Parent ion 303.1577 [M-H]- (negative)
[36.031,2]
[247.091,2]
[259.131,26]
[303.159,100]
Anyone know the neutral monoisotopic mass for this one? 304.1648. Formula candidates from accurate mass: C14H20N6O2 (+0.7 ppm), C13H24F4O3 (-3.9 ppm), C18H24O4 (-8.2 ppm); 23 CHNOPSFCl formulas within 10 ppm. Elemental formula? C14H20N6O2. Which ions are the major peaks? 259.131 C12H15N6O-. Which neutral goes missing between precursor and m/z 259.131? C2H4O. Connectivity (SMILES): Cc1nnc(CNC(=O)c2n[nH]c3c2CC(C)OC3C)n1C. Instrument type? Bruker timsTOF Pro 2. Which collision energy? 20/40/60 eV combined. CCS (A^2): 188.5.
